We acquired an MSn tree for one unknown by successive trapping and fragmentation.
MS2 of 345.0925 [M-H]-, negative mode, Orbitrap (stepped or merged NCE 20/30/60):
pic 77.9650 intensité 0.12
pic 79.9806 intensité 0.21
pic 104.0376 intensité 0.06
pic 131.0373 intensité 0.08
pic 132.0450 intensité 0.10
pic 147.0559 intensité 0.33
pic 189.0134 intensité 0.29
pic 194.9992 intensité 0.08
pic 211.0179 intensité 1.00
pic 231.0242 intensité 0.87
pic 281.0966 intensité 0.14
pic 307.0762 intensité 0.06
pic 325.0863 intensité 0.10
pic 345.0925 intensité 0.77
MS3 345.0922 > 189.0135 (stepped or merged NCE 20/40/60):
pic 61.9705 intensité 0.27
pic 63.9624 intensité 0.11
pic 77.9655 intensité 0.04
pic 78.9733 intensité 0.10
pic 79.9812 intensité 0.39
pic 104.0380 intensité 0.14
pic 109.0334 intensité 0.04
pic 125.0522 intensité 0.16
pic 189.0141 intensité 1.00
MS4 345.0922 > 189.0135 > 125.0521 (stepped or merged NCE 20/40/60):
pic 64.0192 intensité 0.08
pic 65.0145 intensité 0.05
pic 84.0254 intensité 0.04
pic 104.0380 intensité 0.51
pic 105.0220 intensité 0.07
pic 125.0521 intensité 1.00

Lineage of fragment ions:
C14H18FN2O5S- -(C8H12O3)-> C6H6FN2O2S-
Question: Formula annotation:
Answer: C14H19FN2O5S
Question: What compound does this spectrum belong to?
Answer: 4-(3-acetamido-4-fluorobenzenesulfonamido)-4-methylpentanoic acid
Question: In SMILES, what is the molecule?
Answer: CC(=O)Nc1cc(S(=O)(=O)NC(C)(C)CCC(=O)O)ccc1F
